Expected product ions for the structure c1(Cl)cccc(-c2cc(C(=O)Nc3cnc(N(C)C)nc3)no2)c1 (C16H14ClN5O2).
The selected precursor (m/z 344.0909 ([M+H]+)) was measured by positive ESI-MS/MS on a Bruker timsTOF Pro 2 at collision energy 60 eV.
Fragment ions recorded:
strong (>30%): 165.0780 [C7H9N4O+] 163.0622 [C7H7N4O+] 150.0543 122.0353 [C5H4N3O+]
medium (5-30%): 149.0464 [C6H5N4O+] 123.0672 [C5H7N4+] 121.0275 96.0558 [C4H6N3+]
weak (<5%): 138.9943 138.0660 136.0509 [C6H6N3O+] 110.9994 [C6H4Cl+] 110.0714 [C5H8N3+] 109.0636 95.0477 94.0403 [C4H4N3+]
